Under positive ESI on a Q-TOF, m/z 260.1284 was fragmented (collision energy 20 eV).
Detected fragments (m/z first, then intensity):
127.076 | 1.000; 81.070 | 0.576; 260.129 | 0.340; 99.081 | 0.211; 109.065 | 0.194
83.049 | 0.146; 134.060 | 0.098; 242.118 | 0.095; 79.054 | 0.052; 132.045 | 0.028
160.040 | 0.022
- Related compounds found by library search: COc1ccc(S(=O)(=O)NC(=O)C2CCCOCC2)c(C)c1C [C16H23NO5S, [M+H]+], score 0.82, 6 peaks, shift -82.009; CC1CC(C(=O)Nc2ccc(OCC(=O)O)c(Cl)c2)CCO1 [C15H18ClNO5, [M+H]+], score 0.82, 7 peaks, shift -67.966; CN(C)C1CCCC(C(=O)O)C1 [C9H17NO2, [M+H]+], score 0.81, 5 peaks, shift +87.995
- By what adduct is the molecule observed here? [M+H]+
- Determine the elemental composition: C15H17NO3
- Assign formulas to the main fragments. 127.076 C7H11O2+; 109.065 C7H9O+; 99.081 C6H11O+; 83.049 C5H7O+; 81.070 C6H9+
- Deduced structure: O1CCCC(C(=O)Nc2ccc3ccoc3c2)CC1
